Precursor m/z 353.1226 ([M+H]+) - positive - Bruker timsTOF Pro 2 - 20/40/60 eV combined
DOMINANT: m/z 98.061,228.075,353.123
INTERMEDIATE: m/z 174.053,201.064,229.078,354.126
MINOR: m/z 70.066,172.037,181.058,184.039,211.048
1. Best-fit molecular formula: C16H15F3N4O2
2. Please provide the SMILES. O=C1CCCC(C(=O)Nc2cnn(-c3ccc(C(F)(F)F)cc3)c2)N1
